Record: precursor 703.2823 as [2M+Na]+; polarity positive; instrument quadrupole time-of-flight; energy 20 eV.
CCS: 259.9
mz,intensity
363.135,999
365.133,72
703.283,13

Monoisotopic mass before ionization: 340.1457
Formula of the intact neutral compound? C16H24N2O4S
Note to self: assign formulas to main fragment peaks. 363.135 C16H24N2NaO4S+
